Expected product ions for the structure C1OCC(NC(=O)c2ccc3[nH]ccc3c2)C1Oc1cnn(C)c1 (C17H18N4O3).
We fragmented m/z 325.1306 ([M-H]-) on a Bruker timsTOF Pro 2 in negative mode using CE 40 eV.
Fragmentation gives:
strong (>30%): 227.082 115.042 116.051 141.046
medium (5-30%): 171.058 197.073 169.040 154.066 142.062 197.067 183.059
